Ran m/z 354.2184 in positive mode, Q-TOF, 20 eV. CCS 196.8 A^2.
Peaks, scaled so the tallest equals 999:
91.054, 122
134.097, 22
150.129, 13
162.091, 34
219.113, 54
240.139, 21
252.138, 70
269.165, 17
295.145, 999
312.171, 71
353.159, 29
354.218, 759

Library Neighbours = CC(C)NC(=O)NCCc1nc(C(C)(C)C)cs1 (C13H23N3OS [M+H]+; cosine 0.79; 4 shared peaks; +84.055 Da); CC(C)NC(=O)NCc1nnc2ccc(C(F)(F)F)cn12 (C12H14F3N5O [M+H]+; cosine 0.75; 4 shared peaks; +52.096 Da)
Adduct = [M+H]+
Candidate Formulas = C16H30F3N3S (-0.4 ppm), C13H29ClFN7O (+1.4 ppm), C21H27N3O2 (+2.3 ppm); 31 CHNOPSFCl formulas within 10 ppm
Formula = C21H27N3O2
Fragments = 312.171 C18H22N3O2+, 295.145 C18H19N2O2+, 252.138 C17H18NO+, 219.113 C12H15N2O2+, 91.054 C7H7+
Diagnostic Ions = 91.054 = benzyl/tropylium
Rdbe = 10
Smiles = CCN(Cc1ccccc1)C(=O)c1ccc(CNC(=O)NC(C)C)cc1
